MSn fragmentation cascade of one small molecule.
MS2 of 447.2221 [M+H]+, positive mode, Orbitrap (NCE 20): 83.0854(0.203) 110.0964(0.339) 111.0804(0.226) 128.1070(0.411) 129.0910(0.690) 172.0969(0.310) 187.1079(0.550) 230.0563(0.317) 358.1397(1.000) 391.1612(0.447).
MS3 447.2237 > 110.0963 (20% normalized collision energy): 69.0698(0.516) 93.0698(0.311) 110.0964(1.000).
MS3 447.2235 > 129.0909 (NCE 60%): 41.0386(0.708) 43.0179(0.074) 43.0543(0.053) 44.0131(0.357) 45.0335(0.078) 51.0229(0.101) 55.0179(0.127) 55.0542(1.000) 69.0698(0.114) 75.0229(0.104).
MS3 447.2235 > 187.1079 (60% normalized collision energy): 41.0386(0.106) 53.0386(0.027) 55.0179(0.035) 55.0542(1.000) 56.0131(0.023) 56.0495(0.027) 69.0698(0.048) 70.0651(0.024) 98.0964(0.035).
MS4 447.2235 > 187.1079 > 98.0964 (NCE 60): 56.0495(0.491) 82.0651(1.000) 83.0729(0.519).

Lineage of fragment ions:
C22H31N4O6+ -(C15H19N3O6)-> C7H12N+
C22H31N4O6+ -(C15H18N4O4)-> C7H13O2+
C22H31N4O6+ -(C14H16N2O3)-> C8H15N2O3+ -(C2H3NO3)-> C6H12N+
Deduce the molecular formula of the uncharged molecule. C22H30N4O6. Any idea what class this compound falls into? Phenylcarbamic acid esters. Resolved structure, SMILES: C(CCCCC(=O)NO)CNC(=O)c1cc(-c2ccc(NC(=O)OC(C)(C)C)cc2)on1.
